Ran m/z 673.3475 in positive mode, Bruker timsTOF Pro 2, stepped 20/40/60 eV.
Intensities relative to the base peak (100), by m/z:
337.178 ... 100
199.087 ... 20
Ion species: [2M+H]+. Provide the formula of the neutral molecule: C18H20N6O. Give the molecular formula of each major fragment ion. 337.178 C18H21N6O+, 199.087 C12H11N2O+. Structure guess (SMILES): CCc1c(C(=O)N2CCn3c(C)nnc3C2)cnn1-c1ccccc1.
